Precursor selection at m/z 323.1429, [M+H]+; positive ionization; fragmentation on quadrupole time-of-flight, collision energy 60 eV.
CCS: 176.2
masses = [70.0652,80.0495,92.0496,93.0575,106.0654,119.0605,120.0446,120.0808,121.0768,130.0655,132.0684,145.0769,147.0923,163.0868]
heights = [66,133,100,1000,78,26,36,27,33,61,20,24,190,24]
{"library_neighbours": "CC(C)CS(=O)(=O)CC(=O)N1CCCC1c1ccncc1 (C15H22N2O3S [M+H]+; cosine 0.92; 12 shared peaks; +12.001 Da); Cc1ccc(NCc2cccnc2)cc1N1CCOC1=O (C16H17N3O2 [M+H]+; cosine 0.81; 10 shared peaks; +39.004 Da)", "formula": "C16H22N2O3S", "fragments": "147.0923 C9H11N2+, 93.0575 C6H7N+, 80.0495 C5H6N+", "rdbe": "7", "smiles": "c1cnccc1C1CCCN1C(=O)CS(=O)(=O)C1CCCC1"}
